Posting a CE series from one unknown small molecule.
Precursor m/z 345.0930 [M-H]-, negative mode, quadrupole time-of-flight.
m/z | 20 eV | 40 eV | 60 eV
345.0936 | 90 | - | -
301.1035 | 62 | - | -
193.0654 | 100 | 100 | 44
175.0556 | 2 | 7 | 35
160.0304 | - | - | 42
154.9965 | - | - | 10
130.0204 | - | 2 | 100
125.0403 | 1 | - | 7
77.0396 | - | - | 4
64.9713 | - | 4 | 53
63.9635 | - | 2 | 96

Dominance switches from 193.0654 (C6H13N2O3S-) to 130.0204 (C4H6N2OS-) across the collision energy range.
Molecular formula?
C14H19FN2O5S
Deduced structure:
Cc1c(F)cc(C(=O)O)cc1S(=O)(=O)NCC1CN(C)CCO1
Assigned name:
3-fluoro-4-methyl-5-{[(4-methylmorpholin-2-yl)methyl]sulfamoyl}benzoic acid
